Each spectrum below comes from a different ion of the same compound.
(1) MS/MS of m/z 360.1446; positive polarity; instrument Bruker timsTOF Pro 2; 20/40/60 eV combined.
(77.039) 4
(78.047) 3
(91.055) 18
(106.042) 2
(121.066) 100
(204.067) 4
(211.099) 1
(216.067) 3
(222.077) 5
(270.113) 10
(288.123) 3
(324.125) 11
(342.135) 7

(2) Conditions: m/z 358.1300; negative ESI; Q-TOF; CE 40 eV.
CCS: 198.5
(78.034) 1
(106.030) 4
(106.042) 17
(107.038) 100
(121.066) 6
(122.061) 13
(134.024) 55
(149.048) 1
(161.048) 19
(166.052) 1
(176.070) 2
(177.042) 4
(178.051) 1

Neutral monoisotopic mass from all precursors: 359.1373 from 360.1446 as [M+H]+; 359.1373 from 358.1300 as [M-H]-.
Formula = C19H21NO6
Fragments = from the [M+H]+ precursor, 342.135 C19H20NO5+, 324.125 C19H18NO4+, 270.113 C16H16NO3+, 121.066 C8H9O+, 91.055 C7H7+
Smiles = COc1cccc(COC(C)C(=O)Nc2ccc(OC)cc2C(=O)O)c1
